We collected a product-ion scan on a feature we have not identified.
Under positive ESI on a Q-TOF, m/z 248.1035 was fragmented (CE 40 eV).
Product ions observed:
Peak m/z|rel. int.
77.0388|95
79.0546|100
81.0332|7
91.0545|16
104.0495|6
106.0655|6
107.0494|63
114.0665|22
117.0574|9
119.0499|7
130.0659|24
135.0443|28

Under [M+H]+, neutral M equals 248.1035 - 1.0073 = 247.0962 Da.
Within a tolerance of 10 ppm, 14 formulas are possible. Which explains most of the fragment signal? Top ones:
C12H13N3O3 +2.2 ppm, 100%
C9H14FN3O4 -2.5 ppm, 81%
C7H14ClN7O +5.6 ppm, 90%
C10H10FN7 -7.9 ppm, 91%
Fragment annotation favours C12H13N3O3, with a +2.2 ppm error and RDBE of 8.
Observed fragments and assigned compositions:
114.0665 C4H8N3O+, loss of C8H6O2
107.0494 C7H7O+, loss of C5H7N3O2
91.0545 C7H7+, loss of C5H7N3O3
81.0332 C5H5O+, loss of C7H9N3O2
79.0546 C6H7+, loss of C6H7N3O3
77.0388 C6H5+, loss of C6H9N3O3
Putative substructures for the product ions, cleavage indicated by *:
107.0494 *C1CC1c1ccco1
81.0332 *C(*)c1ccco1
Pretty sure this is CNC(=O)Cc1noc(C2CC2c2ccco2)n1 - formula checks out as C12H13N3O3.
